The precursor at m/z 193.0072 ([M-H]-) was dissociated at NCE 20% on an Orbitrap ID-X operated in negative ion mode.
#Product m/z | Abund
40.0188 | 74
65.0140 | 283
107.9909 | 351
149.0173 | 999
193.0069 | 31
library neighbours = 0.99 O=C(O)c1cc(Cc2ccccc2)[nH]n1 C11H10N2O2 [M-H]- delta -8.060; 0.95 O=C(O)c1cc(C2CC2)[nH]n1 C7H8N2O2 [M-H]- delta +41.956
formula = C8H6N2O2S
groups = carboxylic acid; thiophene; pyrazole
smiles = s1cccc1-c1cc(C(=O)O)n[nH]1
